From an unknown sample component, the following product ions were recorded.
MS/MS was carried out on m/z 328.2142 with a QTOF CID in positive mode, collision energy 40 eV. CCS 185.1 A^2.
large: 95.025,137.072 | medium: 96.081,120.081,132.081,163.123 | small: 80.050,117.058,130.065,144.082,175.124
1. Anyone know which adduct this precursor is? [M+H]+
2. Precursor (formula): C18H26N5O+
3. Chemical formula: C18H25N5O
4. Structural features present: amide; tertiary amine; pyridine; pyrrolidine; pyrazole
5. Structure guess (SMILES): CCCn1cc(C(=O)NCC2CCN(C)C2c2cccnc2)cn1
